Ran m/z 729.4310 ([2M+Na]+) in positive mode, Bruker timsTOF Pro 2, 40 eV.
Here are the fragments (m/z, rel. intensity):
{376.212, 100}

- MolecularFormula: C20H27N5O
- Ion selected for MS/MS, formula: C40H54N10NaO2+
